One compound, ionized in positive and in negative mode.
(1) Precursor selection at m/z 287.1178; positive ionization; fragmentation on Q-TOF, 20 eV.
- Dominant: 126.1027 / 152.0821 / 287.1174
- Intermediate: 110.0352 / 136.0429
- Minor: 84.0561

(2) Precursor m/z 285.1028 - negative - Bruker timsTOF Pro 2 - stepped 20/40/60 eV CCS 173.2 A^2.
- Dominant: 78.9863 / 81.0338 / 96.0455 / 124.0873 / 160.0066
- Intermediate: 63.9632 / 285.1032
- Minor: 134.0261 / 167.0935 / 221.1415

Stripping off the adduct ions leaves 286.1105 from 287.1178 as [M+H]+, 286.1101 from 285.1028 as [M-H]-.
{"formula": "C11H18N4O3S", "fragments": "from the [M-H]- precursor, 160.0066 C5H6NO3S-, 124.0873 C6H10N3-, 96.0455 C5H6NO-, 81.0338 C5H5O-, 78.9863 CH3O2S-", "smiles": "c1cc(NC(=O)NC2CCS(=O)(=O)C2)nn1C(C)C"}
